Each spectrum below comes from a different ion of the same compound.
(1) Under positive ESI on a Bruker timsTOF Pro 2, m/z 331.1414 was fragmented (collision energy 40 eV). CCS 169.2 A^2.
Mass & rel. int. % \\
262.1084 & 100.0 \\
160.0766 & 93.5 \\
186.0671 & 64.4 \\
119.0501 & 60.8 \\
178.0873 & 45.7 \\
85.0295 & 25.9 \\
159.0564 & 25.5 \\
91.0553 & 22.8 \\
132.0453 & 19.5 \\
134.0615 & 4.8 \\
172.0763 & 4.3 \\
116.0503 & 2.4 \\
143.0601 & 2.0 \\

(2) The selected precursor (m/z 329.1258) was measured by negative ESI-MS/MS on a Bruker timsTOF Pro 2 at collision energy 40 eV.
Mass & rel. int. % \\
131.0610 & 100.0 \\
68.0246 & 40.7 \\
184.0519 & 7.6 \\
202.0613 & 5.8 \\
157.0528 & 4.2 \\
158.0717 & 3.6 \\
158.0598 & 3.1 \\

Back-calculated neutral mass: 330.1341 from 331.1414 as [M+H]+, 330.1331 from 329.1258 as [M-H]-.
formula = C16H18N4O4
fragments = from the [M-H]- precursor, 184.0519 C10H6N3O-; 158.0717 C9H8N3-; 158.0598 C10H8NO-; 68.0246 C2H2N3-
smiles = O=C(O)CC1CN(C(=O)c2ccccc2Cn2cncn2)CCO1
